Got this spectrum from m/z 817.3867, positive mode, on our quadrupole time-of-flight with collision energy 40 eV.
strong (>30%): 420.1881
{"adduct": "[2M+Na]+", "formula": "C20H26F3N3O2"}
